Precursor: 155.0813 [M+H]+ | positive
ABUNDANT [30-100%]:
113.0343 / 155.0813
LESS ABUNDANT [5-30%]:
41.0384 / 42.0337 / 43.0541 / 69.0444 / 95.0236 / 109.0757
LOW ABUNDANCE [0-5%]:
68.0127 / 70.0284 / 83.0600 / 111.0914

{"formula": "C7H10N2O2", "fragments": "113.0343 C4H5N2O2+, 95.0236 C4H3N2O+, 69.0444 C3H5N2+, 43.0541 C3H7+, 41.0384 C3H5+", "neutral_losses": "C3H6 (propene) to 113.0343", "rdbe": "4", "smiles": "CCCn1cc(C(=O)O)cn1", "name": "1-Propyl-1H-pyrazole-4-carboxylic acid", "instrument": "Orbitrap ID-X", "collision_energy": "merged NCE 20/30/60"}
